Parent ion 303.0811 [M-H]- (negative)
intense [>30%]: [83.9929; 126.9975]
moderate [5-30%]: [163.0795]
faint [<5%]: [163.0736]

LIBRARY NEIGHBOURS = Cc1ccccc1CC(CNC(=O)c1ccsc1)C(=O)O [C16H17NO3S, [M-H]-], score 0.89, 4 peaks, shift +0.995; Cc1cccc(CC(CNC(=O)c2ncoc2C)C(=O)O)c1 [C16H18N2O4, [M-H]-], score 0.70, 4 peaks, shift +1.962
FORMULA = C15H16N2O3S
FRAGMENTS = 126.9975 C4H3N2OS-, 83.9929 C3H2NS-
SMILES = Cc1ccccc1CC(CNC(=O)c1cscn1)C(=O)O
INSTRUMENT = Bruker timsTOF Pro 2
COLLISION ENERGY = 40 eV
CCS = 176.1
